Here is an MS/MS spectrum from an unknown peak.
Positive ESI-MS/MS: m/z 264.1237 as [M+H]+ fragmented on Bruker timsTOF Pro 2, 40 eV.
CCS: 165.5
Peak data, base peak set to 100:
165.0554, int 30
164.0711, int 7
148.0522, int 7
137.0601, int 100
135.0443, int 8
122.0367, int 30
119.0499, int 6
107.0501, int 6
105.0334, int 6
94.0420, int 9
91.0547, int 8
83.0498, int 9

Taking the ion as [M+H]+, the neutral mass is 264.1237 - 1.0073 = 263.1164 Da.
A 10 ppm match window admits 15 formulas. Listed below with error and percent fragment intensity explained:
C7H17N7O2S -0.1 ppm, 91%
C14H17NO4 +2.5 ppm, 100%
C8H18N5O3P +6.5 ppm, 91%
C7H14FN7O3 +8.4 ppm, 97%
C5H16F3N7S +9.2 ppm, 67%
Coverage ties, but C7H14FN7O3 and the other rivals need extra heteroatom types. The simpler C14H17NO4 is right (+2.5 ppm; RDBE 7).
Can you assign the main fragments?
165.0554 C9H9O3+, loss of C5H9NO
164.0711 C9H10NO2+, loss of C5H8O2
148.0522 C9H8O2+, loss of C5H10NO2
137.0601 C8H9O2+, loss of C6H9NO2
135.0443 C8H7O2+, loss of C6H11NO2; methylenedioxybenzyl or methoxybenzoyl
122.0367 C7H6O2+, loss of C7H12NO2
94.0420 C6H6O+, loss of C8H12NO3
91.0547 C7H7+, loss of C7H11NO4; benzyl/tropylium
83.0498 C5H7O+, loss of C9H11NO3
For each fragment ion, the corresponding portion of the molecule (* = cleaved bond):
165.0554 *Cc1ccc(C(=O)O)c(OC)c1
148.0522 *Cc1ccc(C(*)=O)c(OC)c1
122.0367 *c1ccc(C(=O)O)c(*)c1
83.0498 *C(=O)C1CC1C
The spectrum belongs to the C14H17NO4 compound COc1cc(CNC(=O)C2CC2C)ccc1C(=O)O.
